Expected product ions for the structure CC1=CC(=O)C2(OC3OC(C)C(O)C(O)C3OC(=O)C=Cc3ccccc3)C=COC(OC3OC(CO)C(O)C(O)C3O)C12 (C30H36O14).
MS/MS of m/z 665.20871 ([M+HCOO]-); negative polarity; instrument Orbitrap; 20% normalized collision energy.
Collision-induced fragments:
intense (30-100%): m/z 163.04005
moderate (5-30%): m/z 205.05019; 187.03986; 179.05594; 161.04546; 147.04520; 143.03503; 119.03503; 113.02451; 101.02443; 89.02439; 71.01380; 59.01373
faint (0-5%): m/z 235.06035; 217.04985; 189.05553; 177.05556; 159.04529; 131.03493
